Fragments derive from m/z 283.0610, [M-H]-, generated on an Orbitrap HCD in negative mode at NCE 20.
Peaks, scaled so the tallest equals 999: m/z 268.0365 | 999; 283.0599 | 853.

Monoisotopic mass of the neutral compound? 284.0685. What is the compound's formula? C16H12O5. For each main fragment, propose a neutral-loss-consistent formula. 268.0365 C15H8O5-. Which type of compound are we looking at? Flavonoids / O-methylated flavonoids. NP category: Shikimates and Phenylpropanoids > Flavonoids > Flavones. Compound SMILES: COc1c(O)cc(O)c2c(=O)cc(-c3ccccc3)oc12. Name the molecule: Wogonin. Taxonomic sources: Scutellaria baicalensis, Scutellaria indica, Scutellaria altissima, Scutellaria viscidula and others.
